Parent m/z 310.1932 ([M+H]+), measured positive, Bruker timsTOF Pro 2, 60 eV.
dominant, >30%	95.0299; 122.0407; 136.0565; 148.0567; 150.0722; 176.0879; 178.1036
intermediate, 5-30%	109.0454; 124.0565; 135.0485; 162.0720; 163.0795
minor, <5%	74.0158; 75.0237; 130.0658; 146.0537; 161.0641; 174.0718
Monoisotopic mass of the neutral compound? 309.1853
Proposed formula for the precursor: C16H25FN3O2+
Label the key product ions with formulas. 178.1036 C11H13FN+, 176.0879 C11H11FN+, 150.0722 C9H9FN+, 148.0567 C9H7FN+, 136.0565 C8H7FN+, 124.0565 C7H7FN+, 122.0407 C7H5FN+, 95.0299 C6H4F+
How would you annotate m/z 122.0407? C7H5FN+
Loss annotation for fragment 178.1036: C5H12N2O2
Telltale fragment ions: 109.0454 = fluorobenzyl
From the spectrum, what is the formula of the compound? C16H24FN3O2
Double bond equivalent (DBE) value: 6
What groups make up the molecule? alcohol, aniline nitrogen, urea, benzene ring, piperidine, aryl fluoride
What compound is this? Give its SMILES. CCC(CO)NC(=O)NC1CCCN(c2cccc(F)c2)C1
Identify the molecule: 1-[1-(3-fluorophenyl)piperidin-3-yl]-3-(1-hydroxybutan-2-yl)urea
